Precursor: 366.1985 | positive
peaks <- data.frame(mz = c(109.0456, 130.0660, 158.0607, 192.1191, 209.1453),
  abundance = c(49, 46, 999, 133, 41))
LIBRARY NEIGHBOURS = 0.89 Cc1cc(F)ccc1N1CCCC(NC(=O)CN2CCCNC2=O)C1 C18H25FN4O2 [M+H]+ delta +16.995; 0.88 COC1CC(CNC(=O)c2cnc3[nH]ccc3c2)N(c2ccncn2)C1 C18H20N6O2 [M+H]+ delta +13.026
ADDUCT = [M+H]+
FORMULA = C22H24FN3O
SMILES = Cc1[nH]c2ccccc2c1C(=O)NC1CCN(Cc2ccccc2F)CC1
NAME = N-{1-[(2-fluorophenyl)methyl]piperidin-4-yl}-2-methyl-1H-indole-3-carboxamide
INSTRUMENT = Bruker timsTOF Pro 2
COLLISION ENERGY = 40 eV
CCS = 186.7
